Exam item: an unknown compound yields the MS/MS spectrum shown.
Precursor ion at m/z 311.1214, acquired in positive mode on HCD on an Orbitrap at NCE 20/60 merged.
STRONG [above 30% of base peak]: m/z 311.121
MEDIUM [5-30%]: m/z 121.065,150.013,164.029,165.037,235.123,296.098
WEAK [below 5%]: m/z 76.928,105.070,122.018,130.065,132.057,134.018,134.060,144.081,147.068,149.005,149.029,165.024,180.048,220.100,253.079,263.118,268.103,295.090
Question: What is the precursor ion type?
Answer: [M+H]+
Question: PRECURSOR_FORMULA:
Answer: C18H19N2OS+
Question: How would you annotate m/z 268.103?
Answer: C16H16N2S+
Question: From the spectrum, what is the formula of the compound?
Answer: C18H18N2OS
Question: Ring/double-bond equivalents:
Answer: 11
Question: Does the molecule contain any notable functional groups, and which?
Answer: methoxy, aniline nitrogen, benzene ring, thiazole
Question: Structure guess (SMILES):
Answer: Cc1cccc(Nc2nc(-c3ccc(OC)cc3)cs2)c1C
